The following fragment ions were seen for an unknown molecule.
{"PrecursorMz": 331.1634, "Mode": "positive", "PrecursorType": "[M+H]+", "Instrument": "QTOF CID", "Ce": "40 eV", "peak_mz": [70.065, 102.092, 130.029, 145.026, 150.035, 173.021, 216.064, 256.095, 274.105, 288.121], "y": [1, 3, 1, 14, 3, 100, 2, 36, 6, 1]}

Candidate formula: C16H21F3N2O2. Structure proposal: COCCN1CCN(C(=O)c2ccccc2C(F)(F)F)CC1C.
